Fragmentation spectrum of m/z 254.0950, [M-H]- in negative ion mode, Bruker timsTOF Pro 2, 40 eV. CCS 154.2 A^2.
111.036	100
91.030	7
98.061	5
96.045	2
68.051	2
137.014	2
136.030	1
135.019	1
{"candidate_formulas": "C13H18ClNO2 (-1.3 ppm), C11H14FN3O3 (+1.4 ppm), C11H17N3O2S (-7.3 ppm), C9H14ClN7 (+9.2 ppm), C11H14F5N (-9.3 ppm); 18 CHNOPSFCl formulas within 10 ppm", "formula": "C11H14FN3O3", "precursor_ion": "C11H13FN3O3-", "groups": "alcohol, urea, pyridine, morpholine, aryl fluoride", "smiles": "O=C(Nc1ccncc1F)N1CCOCC1CO", "name": "(3S)-N-(3-fluoropyridin-4-yl)-3-(hydroxymethyl)morpholine-4-carboxamide"}
